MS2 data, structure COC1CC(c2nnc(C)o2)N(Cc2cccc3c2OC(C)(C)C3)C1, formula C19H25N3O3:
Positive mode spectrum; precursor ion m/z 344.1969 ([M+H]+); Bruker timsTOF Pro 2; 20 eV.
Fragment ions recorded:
mass/charge	344.197	260.165	161.097
Intensity	0.03	1.00	0.79
CCS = 179.8
